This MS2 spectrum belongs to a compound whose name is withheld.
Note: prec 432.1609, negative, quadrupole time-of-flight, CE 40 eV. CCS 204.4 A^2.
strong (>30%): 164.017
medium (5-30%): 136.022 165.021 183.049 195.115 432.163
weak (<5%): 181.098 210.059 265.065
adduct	[M-H]-
formula	C21H27N3O5S
smiles	CCOC(=O)c1c(NC(=O)CN2C(=O)NC3(CCC(C)CC3)C2=O)sc2c1CCC2
